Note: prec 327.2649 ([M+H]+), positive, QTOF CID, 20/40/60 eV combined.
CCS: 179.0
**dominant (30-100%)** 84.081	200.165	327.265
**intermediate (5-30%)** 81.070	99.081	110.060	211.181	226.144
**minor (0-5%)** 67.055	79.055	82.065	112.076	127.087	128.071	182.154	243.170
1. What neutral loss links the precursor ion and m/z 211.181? C6H12O2
2. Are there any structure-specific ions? 84.081 = tetrahydropyridinium (piperidine type)
3. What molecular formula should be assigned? C18H34N2O3
4. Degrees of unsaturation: 3
5. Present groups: urea, piperidine
6. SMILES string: CC(NC(=O)N1CCC(OCC2CCCCO2)CC1)C(C)(C)C
